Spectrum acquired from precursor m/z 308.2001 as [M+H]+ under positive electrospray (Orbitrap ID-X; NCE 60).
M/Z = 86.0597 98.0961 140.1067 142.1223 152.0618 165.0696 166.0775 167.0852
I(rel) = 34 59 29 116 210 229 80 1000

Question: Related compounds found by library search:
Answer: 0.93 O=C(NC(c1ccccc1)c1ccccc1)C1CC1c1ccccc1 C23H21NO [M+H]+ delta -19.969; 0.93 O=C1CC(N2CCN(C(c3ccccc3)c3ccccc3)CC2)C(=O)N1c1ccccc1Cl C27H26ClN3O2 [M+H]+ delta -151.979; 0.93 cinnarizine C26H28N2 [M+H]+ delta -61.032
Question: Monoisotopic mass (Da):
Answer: 307.1936
Question: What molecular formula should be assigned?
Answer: C21H25NO
Question: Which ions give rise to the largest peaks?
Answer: 167.0852 C13H11+, 166.0775 C13H10+, 165.0696 C13H9+, 142.1223 C8H16NO+, 98.0961 C6H12N+
Question: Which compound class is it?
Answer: Benzene and substituted derivatives / Diphenylmethanes
Question: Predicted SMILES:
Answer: c1(C(OC2CC3CCC(C2)N3C)c2ccccc2)ccccc1
Question: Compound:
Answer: benztropine
